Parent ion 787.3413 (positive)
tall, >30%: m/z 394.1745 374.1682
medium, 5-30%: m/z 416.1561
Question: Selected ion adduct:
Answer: [2M+H]+
Question: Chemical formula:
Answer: C20H22F3N3O2
Question: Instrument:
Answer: Bruker timsTOF Pro 2
Question: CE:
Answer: 40 eV
Question: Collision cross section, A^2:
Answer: 264.3
